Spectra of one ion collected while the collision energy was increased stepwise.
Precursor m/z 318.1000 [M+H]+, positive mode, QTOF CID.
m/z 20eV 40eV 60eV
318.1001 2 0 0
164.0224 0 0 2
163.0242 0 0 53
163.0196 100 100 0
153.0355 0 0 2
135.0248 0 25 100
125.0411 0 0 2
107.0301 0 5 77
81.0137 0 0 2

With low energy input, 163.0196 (C9H4FO2+) is the prominent product ion; with high energy input, 135.0248 (C8H4FO+) is.
Question: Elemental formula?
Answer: C14H12FN5O3
Question: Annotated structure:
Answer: O=C(c1ccc(F)c2occc12)N1CCOCC1c1nnn[nH]1
Question: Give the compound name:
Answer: 4-(7-fluoro-1-benzofuran-4-carbonyl)-3-(1H-1,2,3,4-tetrazol-5-yl)morpholine
